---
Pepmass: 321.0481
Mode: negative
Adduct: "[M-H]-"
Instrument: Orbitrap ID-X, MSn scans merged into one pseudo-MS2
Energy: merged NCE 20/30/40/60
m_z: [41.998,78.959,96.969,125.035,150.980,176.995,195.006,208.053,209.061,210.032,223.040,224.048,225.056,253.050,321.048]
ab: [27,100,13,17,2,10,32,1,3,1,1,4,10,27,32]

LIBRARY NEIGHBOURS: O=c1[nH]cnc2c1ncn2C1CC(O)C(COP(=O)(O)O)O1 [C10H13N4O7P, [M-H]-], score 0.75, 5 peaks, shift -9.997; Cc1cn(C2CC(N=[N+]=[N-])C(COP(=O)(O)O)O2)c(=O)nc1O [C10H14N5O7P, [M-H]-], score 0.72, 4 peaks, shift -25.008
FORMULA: C10H15N2O8P
FRAGMENTS: 195.006 C5H8O6P-, 176.995 C5H6O5P-, 125.035 C5H5N2O2-, 96.969 H2O4P-, 78.959 O3P-, 41.998 CNO-
DIAGNOSTIC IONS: 96.969 = dihydrogen phosphate, 78.959 = metaphosphate, 41.998 = cyanate
CLASS: Pyrimidine nucleotides
NP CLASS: Carbohydrates > Nucleosides
NAME: 5'-Thymidylic acid
SMILES: Cc1cn(C2CC(O)C(COP(=O)(O)O)O2)c(=O)[nH]c1=O
REPORTED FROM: Homo sapiens, Escherichia coli
